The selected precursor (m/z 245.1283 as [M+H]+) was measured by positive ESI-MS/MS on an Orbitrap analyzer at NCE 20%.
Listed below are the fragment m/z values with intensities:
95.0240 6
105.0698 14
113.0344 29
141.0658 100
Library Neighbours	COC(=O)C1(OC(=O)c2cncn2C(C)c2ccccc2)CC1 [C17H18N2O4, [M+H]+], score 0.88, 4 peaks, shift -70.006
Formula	C14H16N2O2
Fragments	141.0658 C6H9N2O2+, 113.0344 C4H5N2O2+, 105.0698 C8H9+
Rdbe	8
Smiles	CCOC(=O)c1cncn1C(C)c1ccccc1
Name	Etomidate
